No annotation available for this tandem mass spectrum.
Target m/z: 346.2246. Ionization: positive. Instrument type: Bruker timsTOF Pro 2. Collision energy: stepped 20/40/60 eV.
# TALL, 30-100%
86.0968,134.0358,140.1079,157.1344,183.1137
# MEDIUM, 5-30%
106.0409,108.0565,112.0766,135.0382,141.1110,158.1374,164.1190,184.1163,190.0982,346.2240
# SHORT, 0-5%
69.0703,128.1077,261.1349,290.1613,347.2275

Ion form [M+H]+; neutral M computed as 346.2246 - 1.0073 = 345.2173.
With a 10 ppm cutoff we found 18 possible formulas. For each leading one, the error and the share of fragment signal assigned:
C15H28FN5O3 -0.9 ppm, 92%
C16H32N3O3P -2.3 ppm, 91%
C18H27N5O2 +2.5 ppm, 92%
Tied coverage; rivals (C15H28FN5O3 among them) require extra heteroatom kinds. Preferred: C18H27N5O2, +2.5 ppm, RDBE 8.
Fragment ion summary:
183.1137 C9H15N2O2+, loss of C9H13N3
164.1190 C9H14N3+, loss of C9H14N2O2
157.1344 C8H17N2O+, loss of C10H11N3O
140.1079 C8H14NO+, loss of C10H14N4O
134.0358 C6H4N3O+, loss of C12H24N2O
112.0766 C6H10NO+, loss of C12H18N4O
108.0565 C5H6N3+, loss of C13H22N2O2
106.0409 C5H4N3+, loss of C13H24N2O2
86.0968 C5H12N+, loss of C13H16N4O2
Annotated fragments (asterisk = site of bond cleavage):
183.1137 *C(=O)NCCC(=O)N1CCCCC1
164.1190 *Nc1cc(C#N)cn1C(C)(C)C
157.1344 *NCCC(=O)N1CCCCC1
140.1079 *CCC(=O)N1CCCCC1
We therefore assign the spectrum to CC(C)(C)n1cc(C#N)cc1NC(=O)NCCC(=O)N1CCCCC1, a compound of formula C18H27N5O2.
